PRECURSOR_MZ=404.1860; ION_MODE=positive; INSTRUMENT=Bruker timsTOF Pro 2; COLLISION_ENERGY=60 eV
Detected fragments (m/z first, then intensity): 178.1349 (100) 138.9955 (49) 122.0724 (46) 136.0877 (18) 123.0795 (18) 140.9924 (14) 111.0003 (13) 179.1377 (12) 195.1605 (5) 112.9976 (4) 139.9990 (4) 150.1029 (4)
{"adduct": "[M+H]+", "precursor_ion": "C20H27ClN5O2+", "fragments": "138.9955 C7H4ClO+; 136.0877 C7H10N3+; 111.0003 C6H4Cl+", "formula": "C20H26ClN5O2", "smiles": "O=C(CCNC(=O)c1ccc(Cl)cc1)NCCCc1nnc2n1CCCCC2", "name": "3-[(4-chlorophenyl)formamido]-N-(3-{5H,6H,7H,8H,9H-[1,2,4]triazolo[4,3-a]azepin-3-yl}propyl)propanamide"}
